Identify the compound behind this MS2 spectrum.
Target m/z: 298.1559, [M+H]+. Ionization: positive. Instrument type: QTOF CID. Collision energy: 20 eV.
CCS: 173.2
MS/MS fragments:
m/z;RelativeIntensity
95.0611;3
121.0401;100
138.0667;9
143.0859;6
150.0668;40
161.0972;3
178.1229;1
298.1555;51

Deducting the [M+H]+ adduct from the precursor gives 298.1559 - 1.0073 = 297.1486 Da.
Accurate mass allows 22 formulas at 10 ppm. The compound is C17H19N3O2 (+3.0 ppm, 10 rings plus double bonds).
Observed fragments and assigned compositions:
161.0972 C11H13O+, loss of C6H7N3O
150.0668 C7H8N3O+, loss of C10H12O
143.0859 C11H11+, loss of C6H9N3O2
138.0667 C6H8N3O+, loss of C11H12O
121.0401 C6H5N2O+, loss of C11H15NO
Portions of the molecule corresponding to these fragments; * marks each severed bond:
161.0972 *CC1CCOC1c1ccccc1
150.0668 *CNC(=O)Nc1cccnc1
138.0667 *NC(=O)Nc1cccnc1
121.0401 *C(=O)Nc1cccnc1
Verdict: 3-{[(2S,3R)-2-phenyloxolan-3-yl]methyl}-1-(pyridin-3-yl)urea, formula C17H19N3O2, SMILES c1(NC(=O)NCC2CCOC2c2ccccc2)cccnc1.
